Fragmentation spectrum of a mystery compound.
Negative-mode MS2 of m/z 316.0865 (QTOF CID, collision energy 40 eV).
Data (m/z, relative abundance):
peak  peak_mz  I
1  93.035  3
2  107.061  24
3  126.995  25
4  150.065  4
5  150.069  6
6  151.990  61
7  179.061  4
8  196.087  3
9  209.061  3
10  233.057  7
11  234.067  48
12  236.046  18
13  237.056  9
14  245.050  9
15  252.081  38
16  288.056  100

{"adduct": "[M-H]-", "neutral_mass": "317.0931", "precursor_ion": "C16H15ClN3O2-", "fragments": "151.990 C7H3ClNO-; 150.065 C7H8N3O-; 126.995 C6H4ClO-; 107.061 C6H7N2-", "formula": "C16H16ClN3O2", "groups": "amide; benzene ring; pyridine; aryl chloride", "name": "N-(8-chloro-3,4-dihydro-2H-1-benzopyran-4-yl)-2-(methylamino)pyridine-4-carboxamide", "smiles": "CNc1cc(C(=O)NC2CCOc3c(Cl)cccc32)ccn1"}
